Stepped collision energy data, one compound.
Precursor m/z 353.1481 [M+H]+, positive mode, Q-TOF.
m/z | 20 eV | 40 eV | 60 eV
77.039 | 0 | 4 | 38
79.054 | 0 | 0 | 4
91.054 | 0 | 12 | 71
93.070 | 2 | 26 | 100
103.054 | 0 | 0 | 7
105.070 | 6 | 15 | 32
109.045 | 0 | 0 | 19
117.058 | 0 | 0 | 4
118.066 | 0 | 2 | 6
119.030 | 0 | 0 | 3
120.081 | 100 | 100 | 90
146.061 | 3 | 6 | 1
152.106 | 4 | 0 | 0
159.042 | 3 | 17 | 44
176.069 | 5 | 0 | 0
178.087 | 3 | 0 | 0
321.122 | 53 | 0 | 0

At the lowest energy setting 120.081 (C8H10N+) is the base peak; at the highest, 93.070 (C7H9+) is.
Interpreted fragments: 321.122 C17H16F3N2O+; 159.042 C8H6F3+; 120.081 C8H10N+; 109.045 C7H6F+; 105.070 C8H9+; 93.070 C7H9+; 91.054 C7H7+; 77.039 C6H5+. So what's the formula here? C18H19F3N2O2. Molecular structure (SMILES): COCc1ccccc1CNC(=O)NCc1cccc(C(F)(F)F)c1. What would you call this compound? 3-{[2-(methoxymethyl)phenyl]methyl}-1-{[3-(trifluoromethyl)phenyl]methyl}urea.
